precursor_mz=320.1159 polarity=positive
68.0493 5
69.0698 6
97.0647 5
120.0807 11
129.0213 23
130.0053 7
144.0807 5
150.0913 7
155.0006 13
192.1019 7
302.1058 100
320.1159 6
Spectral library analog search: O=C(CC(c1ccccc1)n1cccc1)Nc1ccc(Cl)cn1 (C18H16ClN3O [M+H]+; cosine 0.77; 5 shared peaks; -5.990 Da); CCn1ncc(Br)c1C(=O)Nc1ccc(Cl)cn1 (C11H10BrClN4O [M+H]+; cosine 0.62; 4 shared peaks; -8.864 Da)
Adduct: [M+H]+
Which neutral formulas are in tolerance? C16H18ClN3O2 (-0.4 ppm), C9H17F4N5OS (-1.2 ppm), C9H15ClFN9O (+4.4 ppm); 23 CHNOPSFCl formulas within 5 ppm
Formula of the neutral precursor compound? C16H18ClN3O2
Identify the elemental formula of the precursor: C16H19ClN3O2+
functional_groups: amide, pyridine, aryl chloride
Canonical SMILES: O=C(CC1(n2cccc2)CCOCC1)Nc1ccc(Cl)cn1
Instrument: Orbitrap ID-X
CE: merged NCE 15/20/60
